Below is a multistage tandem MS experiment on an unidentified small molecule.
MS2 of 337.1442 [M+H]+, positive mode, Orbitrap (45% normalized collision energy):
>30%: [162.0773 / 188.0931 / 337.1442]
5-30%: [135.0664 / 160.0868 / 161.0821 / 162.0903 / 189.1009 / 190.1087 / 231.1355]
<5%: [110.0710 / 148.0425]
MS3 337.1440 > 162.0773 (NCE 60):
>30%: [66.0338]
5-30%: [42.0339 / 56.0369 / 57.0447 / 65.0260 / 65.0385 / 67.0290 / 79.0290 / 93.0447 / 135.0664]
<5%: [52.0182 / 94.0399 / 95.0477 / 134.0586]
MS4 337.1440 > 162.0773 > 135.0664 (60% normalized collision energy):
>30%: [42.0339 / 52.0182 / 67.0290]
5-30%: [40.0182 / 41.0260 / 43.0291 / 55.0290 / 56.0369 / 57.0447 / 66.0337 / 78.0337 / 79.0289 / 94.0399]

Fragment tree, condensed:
C14H21N6O2S+ -(C7H13NO2S)-> C7H8N5+ -(CHN)-> C6H7N4+
FORMULA	C14H20N6O2S
NAME	N-methyl-N-[(1-{3-methyl-[1,2,4]triazolo[4,3-b]pyridazin-6-yl}azetidin-3-yl)methyl]cyclopropanesulfonamide
SMILES	Cc1nnc2ccc(N3CC(CN(C)S(=O)(=O)C4CC4)C3)nn12
